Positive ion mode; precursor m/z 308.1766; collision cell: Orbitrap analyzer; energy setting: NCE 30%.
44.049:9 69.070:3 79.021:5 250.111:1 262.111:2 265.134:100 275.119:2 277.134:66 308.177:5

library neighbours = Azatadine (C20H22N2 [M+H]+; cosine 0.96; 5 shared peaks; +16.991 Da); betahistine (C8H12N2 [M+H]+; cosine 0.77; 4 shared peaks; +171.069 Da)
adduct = [M+H]+
candidate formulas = C16H22FN3O2 (-0.9 ppm), C19H21N3O (+2.8 ppm), C9H22FN9S (-3.1 ppm), C18H26ClNO (-3.2 ppm), C11H25N5O3S (+4.9 ppm); 10 CHNOPSFCl formulas within 5 ppm
formula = C19H21N3O
fragments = 277.134 C18H17N2O+, 265.134 C17H17N2O+, 44.049 C2H6N+
neutral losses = CH5N (methylamine) to 277.134
rdbe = 11
class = Benzazepines
name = Alcaftadine
smiles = CN1CCC(=C2c3ccccc3CCn3c(C=O)cnc32)CC1
